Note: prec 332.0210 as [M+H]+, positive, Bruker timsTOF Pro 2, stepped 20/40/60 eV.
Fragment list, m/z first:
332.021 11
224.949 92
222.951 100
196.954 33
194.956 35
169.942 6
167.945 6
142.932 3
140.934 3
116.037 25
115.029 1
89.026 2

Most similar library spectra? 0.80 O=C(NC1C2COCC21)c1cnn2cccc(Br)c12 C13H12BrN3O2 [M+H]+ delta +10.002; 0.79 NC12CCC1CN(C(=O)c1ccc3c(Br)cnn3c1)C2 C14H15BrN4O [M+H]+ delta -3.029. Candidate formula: C12H12BrF2N3O. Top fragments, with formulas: 222.951 C8H4BrN2O+; 194.956 C7H4BrN2+; 116.037 C7H4N2+. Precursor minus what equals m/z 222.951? C4H9F2N. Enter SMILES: CCN(CC(F)F)C(=O)c1cc(Br)cc2[nH]cnc12.
